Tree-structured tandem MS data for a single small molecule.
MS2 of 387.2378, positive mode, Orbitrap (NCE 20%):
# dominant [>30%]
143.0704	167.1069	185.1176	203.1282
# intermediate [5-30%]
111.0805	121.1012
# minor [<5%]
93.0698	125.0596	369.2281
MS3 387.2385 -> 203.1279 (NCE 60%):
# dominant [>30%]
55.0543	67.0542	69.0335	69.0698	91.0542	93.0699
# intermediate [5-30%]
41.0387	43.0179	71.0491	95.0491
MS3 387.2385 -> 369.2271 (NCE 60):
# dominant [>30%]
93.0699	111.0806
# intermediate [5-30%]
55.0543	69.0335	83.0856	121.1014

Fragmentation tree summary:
C20H35O7+ -(C10H16O3)-> C10H19O4+
C20H35O7+ -(H2O)-> C20H33O6+
ADDUCT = [M+H]+
FORMULA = C20H34O7
SMILES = CC(O)CC1CCC(C(C)C(=O)OC(C)CC2CCC(C(C)C(=O)O)O2)O1
